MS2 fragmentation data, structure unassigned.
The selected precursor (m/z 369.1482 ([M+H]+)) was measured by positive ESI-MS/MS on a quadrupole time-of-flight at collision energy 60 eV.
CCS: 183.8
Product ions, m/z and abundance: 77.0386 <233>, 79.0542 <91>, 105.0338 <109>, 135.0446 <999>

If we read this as [M+H]+, the neutral should be 369.1482 - 1.0073 = 368.1409 Da.
formula_candidates=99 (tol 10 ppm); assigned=C17H24N2O5S; error=+0.9 ppm; rdbe=7
Fragment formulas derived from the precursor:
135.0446 C8H7O2+, loss of C9H18N2O3S; methylenedioxybenzyl or methoxybenzoyl
105.0338 C7H5O+, loss of C10H20N2O4S
79.0542 C6H7+, loss of C11H18N2O5S
77.0386 C6H5+, loss of C11H20N2O5S; phenyl
Annotated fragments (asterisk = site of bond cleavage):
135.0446 *Cc1ccc2c(c1)OCO2
The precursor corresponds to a C17H24N2O5S species with structure CCN(CC(=O)NC1(C)CCS(=O)(=O)C1)Cc1ccc2c(c1)OCO2.
